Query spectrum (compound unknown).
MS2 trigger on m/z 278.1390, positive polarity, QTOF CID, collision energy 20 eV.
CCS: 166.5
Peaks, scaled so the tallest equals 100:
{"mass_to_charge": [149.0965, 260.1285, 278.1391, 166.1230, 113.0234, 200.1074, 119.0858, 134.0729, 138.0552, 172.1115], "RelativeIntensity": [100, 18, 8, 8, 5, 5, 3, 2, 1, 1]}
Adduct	[M+H]+
Formula	C15H19NO4
Smiles	c1(OC)ccc(C)cc1CCNC(=O)C1CC1C(=O)O
